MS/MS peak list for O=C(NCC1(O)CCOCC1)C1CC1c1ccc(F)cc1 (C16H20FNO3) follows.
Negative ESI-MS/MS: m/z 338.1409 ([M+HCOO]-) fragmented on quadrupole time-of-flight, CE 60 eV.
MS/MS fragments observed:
96.044 -- 0.12 [C5H6NO-]; 98.025 -- 0.20 [C4H4NO2-]; 106.030 -- 0.13 [C6H4NO-]; 109.046 -- 0.03 [C7H6F-]; 113.042 -- 0.13; 133.046 -- 1.00 [C9H6F-]; 135.061 -- 0.63 [C9H8F-]; 149.040 -- 0.05; 158.036 -- 0.03; 161.042 -- 0.10 [C10H6FO-]; 162.048 -- 0.09; 178.066 -- 0.09 [C13H8N-]
